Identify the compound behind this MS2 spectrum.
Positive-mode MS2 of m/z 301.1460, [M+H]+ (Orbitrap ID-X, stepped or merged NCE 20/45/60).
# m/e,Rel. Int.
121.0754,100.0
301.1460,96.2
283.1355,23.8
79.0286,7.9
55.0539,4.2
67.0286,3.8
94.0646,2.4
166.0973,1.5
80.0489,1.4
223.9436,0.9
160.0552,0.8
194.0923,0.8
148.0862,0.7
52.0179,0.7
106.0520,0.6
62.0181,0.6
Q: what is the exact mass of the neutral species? 300.1386
Give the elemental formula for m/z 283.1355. C16H16FN4+
What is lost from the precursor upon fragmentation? H2O (water) to 283.1355
Determine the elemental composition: C16H17FN4O
Which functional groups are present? amide; aniline nitrogen; benzene ring; pyrrolidine; pyrimidine; aryl fluoride
Structure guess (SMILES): c1(C(=O)Nc2ccc(C)c(F)c2)cc(N2CCCC2)ncn1
